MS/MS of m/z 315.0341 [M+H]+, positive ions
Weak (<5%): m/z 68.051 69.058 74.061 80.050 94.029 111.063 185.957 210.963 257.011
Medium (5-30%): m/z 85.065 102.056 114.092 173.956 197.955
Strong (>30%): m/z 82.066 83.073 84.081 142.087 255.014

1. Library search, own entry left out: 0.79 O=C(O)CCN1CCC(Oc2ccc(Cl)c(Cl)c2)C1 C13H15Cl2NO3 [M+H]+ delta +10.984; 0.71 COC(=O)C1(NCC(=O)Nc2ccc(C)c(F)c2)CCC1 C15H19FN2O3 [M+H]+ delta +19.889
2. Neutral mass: 314.0266
3. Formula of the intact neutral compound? C12H15BrN2O3
4. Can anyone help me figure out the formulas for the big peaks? 255.014 C10H12BrN2O+; 142.087 C7H12NO2+; 84.081 C5H10N+; 83.073 C5H9N+; 82.066 C5H8N+
5. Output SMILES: c1c(Br)cncc1OC1CCN(CC(=O)OC)C1
6. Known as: methyl 2-{3-[(5-bromopyridin-3-yl)oxy]pyrrolidin-1-yl}acetate
7. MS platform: Bruker timsTOF Pro 2
8. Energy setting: 40 eV
9. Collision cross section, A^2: 167.8
